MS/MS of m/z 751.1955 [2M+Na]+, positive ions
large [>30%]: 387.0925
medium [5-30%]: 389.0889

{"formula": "C16H20N4O2S2", "instrument": "Bruker timsTOF Pro 2", "collision_energy": "40 eV", "ccs": "266.7"}
